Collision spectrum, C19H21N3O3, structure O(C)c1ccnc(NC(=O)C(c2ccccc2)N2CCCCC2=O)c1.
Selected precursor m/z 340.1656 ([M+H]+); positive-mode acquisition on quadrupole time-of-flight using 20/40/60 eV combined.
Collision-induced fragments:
strong (>30%): 188.108 [C12H14NO+] 216.102 [C13H14NO2+]
medium (5-30%): 82.066 [C5H8N+] 91.055 [C7H7+] 117.070 [C9H9+] 125.071 [C6H9N2O+] 160.113 [C11H14N+] 294.160 [C18H20N3O+] 322.156 [C19H20N3O2+]
weak (<5%): 104.050 [C7H6N+] 108.045 [C6H6NO+] 143.086 [C11H11+] 145.102 [C11H13+] 170.097 [C12H12N+] 213.103 [C13H13N2O+] 340.166 [C19H22N3O3+]
Ion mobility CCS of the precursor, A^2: 182.6
